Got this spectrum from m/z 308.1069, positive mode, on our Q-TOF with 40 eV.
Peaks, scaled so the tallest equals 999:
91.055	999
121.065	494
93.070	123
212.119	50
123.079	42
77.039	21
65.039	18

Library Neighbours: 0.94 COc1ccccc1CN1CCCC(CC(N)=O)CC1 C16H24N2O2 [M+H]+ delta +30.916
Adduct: [M+H]+
Formula: C14H17N3O3S
Smiles: COc1ccccc1CS(=O)(=O)Cc1nc(C2CC2)n[nH]1
